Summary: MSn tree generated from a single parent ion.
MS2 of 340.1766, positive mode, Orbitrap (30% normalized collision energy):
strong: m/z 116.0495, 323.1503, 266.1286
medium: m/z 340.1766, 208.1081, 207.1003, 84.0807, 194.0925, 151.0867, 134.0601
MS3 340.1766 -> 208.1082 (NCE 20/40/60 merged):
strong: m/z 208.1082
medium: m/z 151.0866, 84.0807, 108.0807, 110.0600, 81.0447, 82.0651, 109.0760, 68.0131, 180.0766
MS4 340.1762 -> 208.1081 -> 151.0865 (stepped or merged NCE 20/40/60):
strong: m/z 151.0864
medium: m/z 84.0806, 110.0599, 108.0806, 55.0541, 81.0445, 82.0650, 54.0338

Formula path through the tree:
C18H22N5O2+ -(C8H8N2)-> C10H14N3O2+ -(C2H3NO)-> C8H11N2O+
1. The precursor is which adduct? [M+H]+
2. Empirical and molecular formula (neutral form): C18H21N5O2
3. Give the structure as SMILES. Cn1c(=O)cc(N2CCCC(N)C2)n(Cc2ccccc2C#N)c1=O
4. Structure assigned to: Alogliptin
